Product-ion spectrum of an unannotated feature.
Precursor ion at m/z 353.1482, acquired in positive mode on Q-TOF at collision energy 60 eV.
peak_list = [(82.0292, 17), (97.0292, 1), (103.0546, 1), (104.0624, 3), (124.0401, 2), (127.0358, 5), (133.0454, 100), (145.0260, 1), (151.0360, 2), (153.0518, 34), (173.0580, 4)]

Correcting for [M+H]+, the parent compound comes out at 353.1482 - 1.0073 = 352.1409 Da.
Mass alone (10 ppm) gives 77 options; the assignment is C18H19F3N2O2, error +3.0 ppm, RDBE 9.
Main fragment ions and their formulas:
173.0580 C9H8F3+, loss of C9H12N2O2
127.0358 C7H5F2+, loss of C11H15FN2O2
104.0624 C8H8+, loss of C10H12F3N2O2
82.0292 C4H4NO+, loss of C14H16F3NO
Here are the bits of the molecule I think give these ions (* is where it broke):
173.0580 *C(C)c1cccc(C(F)(F)F)c1
104.0624 *c1cccc(C(*)C)c1
Here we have N-cyclopropyl-3,5-dimethyl-N-{1-[3-(trifluoromethyl)phenyl]ethyl}-1,2-oxazole-4-carboxamide, C18H19F3N2O2, whose SMILES is Cc1noc(C)c1C(=O)N(C1CC1)C(C)c1cccc(C(F)(F)F)c1.
